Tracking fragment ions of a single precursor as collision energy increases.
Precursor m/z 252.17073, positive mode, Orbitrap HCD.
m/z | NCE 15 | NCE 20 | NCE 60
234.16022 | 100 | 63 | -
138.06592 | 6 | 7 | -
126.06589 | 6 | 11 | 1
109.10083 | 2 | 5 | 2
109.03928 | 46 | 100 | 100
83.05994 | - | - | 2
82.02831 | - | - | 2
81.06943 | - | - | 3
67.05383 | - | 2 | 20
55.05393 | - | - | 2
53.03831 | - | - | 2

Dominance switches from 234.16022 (C13H20N3O+) to 109.03928 (C5H5N2O+) across the collision energy range.
ADDUCT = [M+H]+
FORMULA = C13H21N3O2
SMILES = Cn1cc(C(=O)NCC2(O)CCCCCC2)cn1
NAME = N-[(1-hydroxycycloheptyl)methyl]-1-methyl-1H-pyrazole-4-carboxamide
